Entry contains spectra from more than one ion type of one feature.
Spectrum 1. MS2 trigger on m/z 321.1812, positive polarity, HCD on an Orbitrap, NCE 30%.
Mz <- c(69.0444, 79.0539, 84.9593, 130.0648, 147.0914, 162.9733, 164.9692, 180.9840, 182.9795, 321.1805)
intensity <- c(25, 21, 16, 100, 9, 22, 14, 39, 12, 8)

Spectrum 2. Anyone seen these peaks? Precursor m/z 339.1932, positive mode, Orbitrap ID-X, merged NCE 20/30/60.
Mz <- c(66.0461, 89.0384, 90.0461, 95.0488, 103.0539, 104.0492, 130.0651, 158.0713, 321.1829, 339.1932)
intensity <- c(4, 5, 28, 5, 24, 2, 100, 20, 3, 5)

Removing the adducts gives 338.1845 from 321.1812 as [M+H-H2O]+; 338.1859 from 339.1932 as [M+H]+.
1. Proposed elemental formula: C18H22N6O
2. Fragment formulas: from the [M+H-H2O]+ precursor, 147.0914 C9H11N2+, 130.0648 C9H8N+, 79.0539 C6H7+, 69.0444 C3H5N2+
3. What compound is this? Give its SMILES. C1(Cn2cccn2)CC(O)C(NCc2ccc(-n3ccnn3)cc2)C1
4. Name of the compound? rac-(1R,2R)-4-[(1H-pyrazol-1-yl)methyl]-2-({[4-(1H-1,2,3-triazol-1-yl)phenyl]methyl}amino)cyclopentan-1-ol
